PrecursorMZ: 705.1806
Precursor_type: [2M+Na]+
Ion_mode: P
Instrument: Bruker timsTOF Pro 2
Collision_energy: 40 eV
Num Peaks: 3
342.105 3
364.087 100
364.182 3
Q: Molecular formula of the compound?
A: C15H20ClN3O2S
Q: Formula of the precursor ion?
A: C30H40Cl2N6NaO4S2+
